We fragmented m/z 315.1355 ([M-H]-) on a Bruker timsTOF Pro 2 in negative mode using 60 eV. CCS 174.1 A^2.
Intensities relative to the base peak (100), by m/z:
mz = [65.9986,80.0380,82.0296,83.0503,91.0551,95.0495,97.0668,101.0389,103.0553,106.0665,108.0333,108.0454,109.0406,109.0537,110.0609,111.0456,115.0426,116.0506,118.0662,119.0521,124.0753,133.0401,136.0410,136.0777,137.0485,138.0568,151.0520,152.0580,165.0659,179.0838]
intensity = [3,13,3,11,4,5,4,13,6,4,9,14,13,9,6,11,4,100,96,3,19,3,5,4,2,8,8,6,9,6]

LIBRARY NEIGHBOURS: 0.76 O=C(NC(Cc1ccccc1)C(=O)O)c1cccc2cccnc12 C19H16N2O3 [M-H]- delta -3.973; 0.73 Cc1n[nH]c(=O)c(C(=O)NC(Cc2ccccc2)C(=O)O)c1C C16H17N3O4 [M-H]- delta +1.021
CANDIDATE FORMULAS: C17H20N2O4 (+1.5 ppm), C18H16N6 (-2.7 ppm), C13H27F2O2PS (-3.1 ppm), C15H25O5P (-3.7 ppm), C10H25N2O7P (+9.0 ppm); 47 CHNOPSFCl formulas within 10 ppm
FORMULA: C17H20N2O4
FRAGMENTS: 124.0753 C7H10NO-; 118.0662 C8H8N-; 116.0506 C8H6N-; 108.0454 C6H6NO-; 101.0389 C8H5-
GROUPS: carboxylic acid; amide; benzene ring
SMILES: c1(CC(NC(=O)c2c(C)noc2C(C)C)C(=O)O)ccccc1
NAME: 2-{[3-methyl-5-(propan-2-yl)-1,2-oxazol-4-yl]formamido}-3-phenylpropanoic acid
